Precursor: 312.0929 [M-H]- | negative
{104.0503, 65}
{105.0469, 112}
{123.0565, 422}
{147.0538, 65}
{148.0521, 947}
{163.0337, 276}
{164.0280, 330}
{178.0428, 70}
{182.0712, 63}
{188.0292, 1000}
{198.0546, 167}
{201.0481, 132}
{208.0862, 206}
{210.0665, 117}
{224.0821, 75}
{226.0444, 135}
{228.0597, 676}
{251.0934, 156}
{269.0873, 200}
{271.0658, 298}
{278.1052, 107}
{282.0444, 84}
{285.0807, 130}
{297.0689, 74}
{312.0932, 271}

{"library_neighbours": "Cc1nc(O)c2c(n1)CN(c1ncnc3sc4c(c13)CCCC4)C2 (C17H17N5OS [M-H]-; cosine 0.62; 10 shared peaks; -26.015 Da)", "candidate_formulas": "C15H15N5OS (+1.4 ppm), C12H13F2N5O3 (+4.9 ppm), C12H21F2NO2S2 (+6.4 ppm), C15H12FN5O2 (+8.5 ppm), C12H25ClNO2PS (-9.7 ppm); 45 CHNOPSFCl formulas within 10 ppm", "formula": "C15H15N5OS", "smiles": "Cc1nc2c(c(=O)[nH]1)CN(c1ncnc3sc(C)c(C)c13)C2", "name": "6-{5,6-dimethylthieno[2,3-d]pyrimidin-4-yl}-2-methyl-5H,6H,7H-pyrrolo[3,4-d]pyrimidin-4-ol", "instrument": "Bruker timsTOF Pro 2", "collision_energy": "40 eV", "ccs": "178.0"}
